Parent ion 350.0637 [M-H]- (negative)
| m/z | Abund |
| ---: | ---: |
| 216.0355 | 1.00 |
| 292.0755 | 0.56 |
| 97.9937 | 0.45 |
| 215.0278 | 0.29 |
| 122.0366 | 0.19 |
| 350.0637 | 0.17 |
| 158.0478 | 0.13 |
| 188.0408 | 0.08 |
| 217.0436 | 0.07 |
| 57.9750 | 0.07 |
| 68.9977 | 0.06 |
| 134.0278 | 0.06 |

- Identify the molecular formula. C15H17N3O3S2
- Major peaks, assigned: 217.0436 C11H9N2OS-, 216.0355 C11H8N2OS-, 215.0278 C11H7N2OS-, 97.9937 C3H2N2S-, 57.9750 CNS-
- Name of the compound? 4-methyl-3-(1-pyrrolidinylsulfonyl)-N-(1,3-thiazol-2-yl)benzamide
- In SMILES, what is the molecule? Cc1ccc(C(=O)Nc2nccs2)cc1S(=O)(=O)N1CCCC1
- Instrument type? Orbitrap ID-X
- Which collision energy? NCE 45%
